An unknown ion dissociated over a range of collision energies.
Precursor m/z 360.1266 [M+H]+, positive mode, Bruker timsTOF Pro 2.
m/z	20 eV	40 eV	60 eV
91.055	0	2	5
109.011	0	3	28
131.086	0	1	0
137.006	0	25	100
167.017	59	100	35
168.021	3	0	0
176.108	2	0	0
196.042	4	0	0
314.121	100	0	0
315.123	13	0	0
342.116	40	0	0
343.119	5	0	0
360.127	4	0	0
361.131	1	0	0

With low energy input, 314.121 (C18H20NO2S+) is the prominent product ion; with high energy input, 137.006 (C7H5OS+) is.
1. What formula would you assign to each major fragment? 342.116 C19H20NO3S+; 314.121 C18H20NO2S+; 167.017 C8H7O2S+; 137.006 C7H5OS+; 109.011 C6H5S+
2. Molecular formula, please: C19H21NO4S
3. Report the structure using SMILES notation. CCC(CNC(=O)c1cc2c(s1)CCOC2)(C(=O)O)c1ccccc1
